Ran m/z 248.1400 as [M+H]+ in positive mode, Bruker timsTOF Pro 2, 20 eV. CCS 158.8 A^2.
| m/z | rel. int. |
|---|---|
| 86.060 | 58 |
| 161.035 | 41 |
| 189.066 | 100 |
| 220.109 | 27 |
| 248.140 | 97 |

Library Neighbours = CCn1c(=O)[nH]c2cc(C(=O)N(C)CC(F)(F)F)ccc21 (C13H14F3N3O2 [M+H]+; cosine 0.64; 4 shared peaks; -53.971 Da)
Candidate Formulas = C10H18FN3O3 (-2.0 ppm), C13H17N3O2 (+2.6 ppm), C11H22NO3P (-4.1 ppm), C8H18ClN7 (+6.1 ppm), C8H17F4N3O (+7.9 ppm); 6 CHNOPSFCl formulas within 10 ppm
Formula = C13H17N3O2
Fragments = 189.066 C10H9N2O2+; 161.035 C8H5N2O2+; 86.060 C4H8NO+
Groups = amide; benzene ring; imidazole
Smiles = CCOc1nc2cc(C(=O)N(C)CC)ccc2[nH]1
